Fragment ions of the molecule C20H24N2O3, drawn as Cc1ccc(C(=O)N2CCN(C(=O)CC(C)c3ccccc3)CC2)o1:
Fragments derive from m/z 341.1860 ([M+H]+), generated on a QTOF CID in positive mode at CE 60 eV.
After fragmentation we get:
[77.0393, 9] [79.0548, 8] [91.0548, 6] [103.0546, 9] [105.0703, 58] [109.0289, 100]
